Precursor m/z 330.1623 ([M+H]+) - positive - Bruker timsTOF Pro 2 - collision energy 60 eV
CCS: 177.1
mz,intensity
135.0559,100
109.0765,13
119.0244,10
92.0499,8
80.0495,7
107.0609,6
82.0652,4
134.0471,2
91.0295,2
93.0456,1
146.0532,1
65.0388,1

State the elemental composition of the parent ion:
C18H21FN3O2+
What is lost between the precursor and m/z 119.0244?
C12H18FNO
Determine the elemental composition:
C18H20FN3O2
Putative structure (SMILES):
Cc1ccc(NC(=O)NCC2CCOC2c2ccc(F)cc2)cn1
